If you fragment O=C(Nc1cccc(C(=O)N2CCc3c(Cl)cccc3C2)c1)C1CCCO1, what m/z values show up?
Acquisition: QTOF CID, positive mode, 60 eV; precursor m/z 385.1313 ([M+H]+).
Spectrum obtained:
High, above 30% of base peak: 92.050,115.055,116.063,120.045,151.032,176.027
Mid, 5-30%: 71.050,141.059,146.025,159.069,190.087,194.037
CCS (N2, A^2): 196.8
